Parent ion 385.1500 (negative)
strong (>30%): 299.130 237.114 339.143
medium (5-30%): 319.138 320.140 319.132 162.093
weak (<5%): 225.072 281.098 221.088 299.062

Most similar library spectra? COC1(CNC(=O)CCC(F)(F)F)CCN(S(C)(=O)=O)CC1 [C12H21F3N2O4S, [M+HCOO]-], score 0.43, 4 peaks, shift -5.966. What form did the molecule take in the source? [M+HCOO]-. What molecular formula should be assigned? C16H19F3N4O. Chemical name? N-[2,6-dimethyl-3-({[1-(2,2,2-trifluoroethyl)-1H-imidazol-2-yl]methyl}amino)phenyl]acetamide. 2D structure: CC(=O)Nc1c(C)ccc(NCc2nccn2CC(F)(F)F)c1C. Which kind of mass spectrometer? Bruker timsTOF Pro 2. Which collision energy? 20/40 eV combined. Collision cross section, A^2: 186.8.
